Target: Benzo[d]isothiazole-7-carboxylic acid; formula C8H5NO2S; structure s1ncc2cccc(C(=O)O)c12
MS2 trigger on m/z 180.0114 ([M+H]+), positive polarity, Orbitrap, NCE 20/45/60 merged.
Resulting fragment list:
m_z <- c(90.0335, 106.9947, 109.0104, 134.0057, 136.0214, 152.0163, 162.0007, 180.0115)
rel <- c(9, 6, 14, 37, 9, 7, 27, 100)
